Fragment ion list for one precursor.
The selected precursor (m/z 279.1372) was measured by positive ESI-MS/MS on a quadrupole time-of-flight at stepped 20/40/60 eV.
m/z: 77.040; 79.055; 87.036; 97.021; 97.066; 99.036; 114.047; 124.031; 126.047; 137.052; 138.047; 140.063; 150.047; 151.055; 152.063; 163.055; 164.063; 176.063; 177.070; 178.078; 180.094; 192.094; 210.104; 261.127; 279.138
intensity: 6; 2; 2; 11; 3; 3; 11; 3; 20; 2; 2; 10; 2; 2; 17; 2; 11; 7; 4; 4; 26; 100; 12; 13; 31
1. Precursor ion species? [M+H]+
2. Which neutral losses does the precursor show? H2O (water) to 261.127
3. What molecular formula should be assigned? C12H15FN6O
4. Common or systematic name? 1-(5-fluoropyrimidin-2-yl)-3-[(1H-1,2,3-triazol-1-yl)methyl]piperidin-3-ol
5. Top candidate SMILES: OC1(Cn2ccnn2)CCCN(c2ncc(F)cn2)C1
